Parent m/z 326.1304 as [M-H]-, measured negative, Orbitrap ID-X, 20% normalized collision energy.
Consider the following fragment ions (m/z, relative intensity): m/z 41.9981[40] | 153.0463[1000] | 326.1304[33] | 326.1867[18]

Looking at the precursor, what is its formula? C18H17FN3O2-. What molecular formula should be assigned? C18H18FN3O2. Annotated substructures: amide; urea; benzene ring; aryl fluoride. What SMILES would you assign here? c1cccc(CC2(NC(=O)Nc3ccc(F)c(C(N)=O)c3)CC2)c1.
